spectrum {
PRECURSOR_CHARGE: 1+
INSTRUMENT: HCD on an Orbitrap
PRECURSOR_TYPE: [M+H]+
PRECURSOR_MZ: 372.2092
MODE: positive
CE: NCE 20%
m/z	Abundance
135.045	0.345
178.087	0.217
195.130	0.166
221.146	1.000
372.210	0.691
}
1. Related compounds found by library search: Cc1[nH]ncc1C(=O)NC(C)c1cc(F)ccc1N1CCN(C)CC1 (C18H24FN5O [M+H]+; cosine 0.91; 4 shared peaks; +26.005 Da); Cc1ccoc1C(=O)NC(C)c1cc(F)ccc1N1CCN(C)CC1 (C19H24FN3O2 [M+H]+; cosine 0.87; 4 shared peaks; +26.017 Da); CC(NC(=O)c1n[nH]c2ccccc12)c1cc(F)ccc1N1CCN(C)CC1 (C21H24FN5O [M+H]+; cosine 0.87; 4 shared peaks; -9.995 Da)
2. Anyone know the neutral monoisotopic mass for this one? 371.2009
3. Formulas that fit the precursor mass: C15H32Cl2FN5 (+0.1 ppm), C13H28ClF2N7O (+2.0 ppm), C20H31ClFNO2 (-2.2 ppm), C21H26FN3O2 (+2.7 ppm), C16H32F2NO4P (-4.8 ppm); 24 CHNOPSFCl formulas within 5 ppm
4. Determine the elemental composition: C21H26FN3O2
5. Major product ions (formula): 221.146 C13H18FN2+, 195.130 C11H16FN2+, 178.087 C10H12NO2+, 135.045 C8H7O2+
6. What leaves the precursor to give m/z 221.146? C8H9NO2
7. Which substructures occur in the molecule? amide, methoxy, tertiary amine, aniline nitrogen, benzene ring, piperazine, aryl fluoride
8. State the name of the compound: N-{1-[5-fluoro-2-(4-methylpiperazin-1-yl)phenyl]ethyl}-2-methoxybenzamide
9. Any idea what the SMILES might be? COc1ccccc1C(=O)NC(C)c1cc(F)ccc1N1CCN(C)CC1
